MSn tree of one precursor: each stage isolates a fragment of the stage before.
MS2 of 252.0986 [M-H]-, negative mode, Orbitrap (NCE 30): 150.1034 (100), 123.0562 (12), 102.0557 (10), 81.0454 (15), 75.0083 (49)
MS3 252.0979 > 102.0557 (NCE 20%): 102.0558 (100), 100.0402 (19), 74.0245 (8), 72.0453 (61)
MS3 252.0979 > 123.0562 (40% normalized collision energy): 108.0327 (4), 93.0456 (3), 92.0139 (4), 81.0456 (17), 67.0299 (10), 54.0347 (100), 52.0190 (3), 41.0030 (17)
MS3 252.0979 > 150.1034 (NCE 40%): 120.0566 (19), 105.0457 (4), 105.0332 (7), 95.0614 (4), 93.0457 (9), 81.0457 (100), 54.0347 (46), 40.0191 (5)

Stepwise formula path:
C11H14N3O4- -(C7H6N2O2)-> C4H8NO2-
C11H14N3O4- -(C5H7NO3)-> C6H7N2O-
C11H14N3O4- -(C3H2O4)-> C8H12N3-
FORMULA: C11H15N3O4
SMILES: CCN1C(=O)COC(C(=O)O)C1c1ccnn1C
